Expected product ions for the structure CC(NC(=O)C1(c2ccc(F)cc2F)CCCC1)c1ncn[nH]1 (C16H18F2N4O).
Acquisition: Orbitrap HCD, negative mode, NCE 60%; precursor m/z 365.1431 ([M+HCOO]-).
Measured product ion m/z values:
productMz 41.9982; h 4
productMz 94.0407; h 22
productMz 121.0521; h 4
productMz 177.0721; h 10
productMz 194.0538; h 5
productMz 204.0831; h 100
